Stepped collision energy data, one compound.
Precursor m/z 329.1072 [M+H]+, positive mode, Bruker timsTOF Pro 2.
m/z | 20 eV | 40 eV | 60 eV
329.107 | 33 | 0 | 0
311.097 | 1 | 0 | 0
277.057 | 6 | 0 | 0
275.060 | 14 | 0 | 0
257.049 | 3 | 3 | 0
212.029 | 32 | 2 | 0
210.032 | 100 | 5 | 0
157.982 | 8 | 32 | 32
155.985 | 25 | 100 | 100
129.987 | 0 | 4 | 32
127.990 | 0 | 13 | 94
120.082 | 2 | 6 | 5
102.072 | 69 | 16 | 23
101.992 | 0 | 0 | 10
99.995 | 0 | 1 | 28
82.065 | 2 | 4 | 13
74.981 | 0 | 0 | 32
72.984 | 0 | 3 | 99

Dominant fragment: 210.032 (C10H9ClNO2+) at low energy, 155.985 (C6H3ClNO2+) at high energy.
{"formula": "C15H18ClFN2O3", "name": "[(2S,4S)-1-[5-chloro-6-(cyclopropylmethoxy)pyridine-3-carbonyl]-4-fluoropyrrolidin-2-yl]methanol", "smiles": "O=C(c1cnc(OCC2CC2)c(Cl)c1)N1CC(F)CC1CO"}
